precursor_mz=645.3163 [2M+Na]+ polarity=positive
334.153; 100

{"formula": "C18H21N3O2", "fragments": "334.153 C18H21N3NaO2+", "instrument": "Bruker timsTOF Pro 2", "collision_energy": "40 eV", "ccs": "241.2"}
